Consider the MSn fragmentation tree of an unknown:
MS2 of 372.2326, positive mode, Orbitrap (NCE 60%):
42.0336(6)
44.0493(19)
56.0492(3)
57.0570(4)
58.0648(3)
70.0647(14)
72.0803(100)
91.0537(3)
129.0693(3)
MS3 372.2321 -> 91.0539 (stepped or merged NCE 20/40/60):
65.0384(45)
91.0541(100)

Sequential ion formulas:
C26H30NO+ -(C19H23NO)-> C7H7+
adduct: [M+H]+
formula: C26H29NO
smiles: CCC(=C(c1ccccc1)c1ccc(OCCN(C)C)cc1)c1ccccc1
name: tamoxifen
reported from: Streptomyces nigra, Aspergillus sclerotiorum
